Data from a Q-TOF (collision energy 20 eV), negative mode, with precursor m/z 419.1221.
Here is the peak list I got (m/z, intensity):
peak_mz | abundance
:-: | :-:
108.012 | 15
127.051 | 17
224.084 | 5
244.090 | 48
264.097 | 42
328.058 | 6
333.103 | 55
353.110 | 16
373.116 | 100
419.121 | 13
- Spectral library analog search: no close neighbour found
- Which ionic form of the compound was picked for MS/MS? [M+HCOO]-
- Formula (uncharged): C12H21F3N4O4S
- What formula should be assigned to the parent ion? C13H22F3N4O6S-
- Observed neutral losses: CH2O2 (formic acid from the adduct) to 373.116
- Name: N-(2-{[(3S,4S)-3-(dimethylsulfamoyl)-4-(trifluoromethyl)pyrrolidine-1-carbonyl]amino}ethyl)acetamide
- Structure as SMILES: CC(=O)NCCNC(=O)N1CC(C(F)(F)F)C(S(=O)(=O)N(C)C)C1
